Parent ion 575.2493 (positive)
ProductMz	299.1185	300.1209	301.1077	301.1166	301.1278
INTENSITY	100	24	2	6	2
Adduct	[2M+Na]+
Neutral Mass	276.1296
Formula	C15H20N2OS
Precursor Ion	C30H40N4NaO2S2+
Rdbe	7
Instrument	Bruker timsTOF Pro 2
Collision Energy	40 eV
Ccs	252.9
